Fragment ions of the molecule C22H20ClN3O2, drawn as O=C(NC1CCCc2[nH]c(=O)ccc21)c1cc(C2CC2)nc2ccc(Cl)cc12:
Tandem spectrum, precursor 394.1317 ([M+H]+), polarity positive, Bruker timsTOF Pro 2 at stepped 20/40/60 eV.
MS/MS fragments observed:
247.064:999 394.132:377 148.076:161 204.058:91 219.069:66 162.011:64 167.073:53 219.032:52 191.038:43 202.042:38 176.026:32 203.049:25
